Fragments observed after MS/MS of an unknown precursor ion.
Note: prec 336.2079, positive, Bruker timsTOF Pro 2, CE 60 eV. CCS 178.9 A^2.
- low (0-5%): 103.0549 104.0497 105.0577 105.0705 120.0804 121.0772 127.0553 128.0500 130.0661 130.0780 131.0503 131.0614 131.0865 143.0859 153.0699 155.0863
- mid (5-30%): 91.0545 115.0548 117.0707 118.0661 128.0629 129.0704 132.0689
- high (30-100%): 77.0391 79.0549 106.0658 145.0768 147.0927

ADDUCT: [M+H]+
FORMULA: C21H25N3O
NAME: N-(2-methyl-5,6,7,8-tetrahydroquinazolin-5-yl)-1-(2-phenylethyl)cyclopropane-1-carboxamide
SMILES: Cc1ncc2c(n1)CCCC2NC(=O)C1(CCc2ccccc2)CC1
